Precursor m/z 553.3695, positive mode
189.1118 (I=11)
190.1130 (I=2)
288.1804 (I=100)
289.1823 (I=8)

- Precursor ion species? [2M+Na]+
- Neutral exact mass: 265.1903
- Formula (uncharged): C13H23N5O
- What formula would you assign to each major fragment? 288.1804 C13H23N5NaO+, 189.1118 C8H14N4Na+
- functional_groups: primary amine, urea, pyrrolidine, imidazole
- Write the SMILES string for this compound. CC(C)CNC(=O)N1CC(N)C(c2cn(C)cn2)C1
- Instrument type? Bruker timsTOF Pro 2
- CE: 40 eV
- Collision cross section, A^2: 235.1
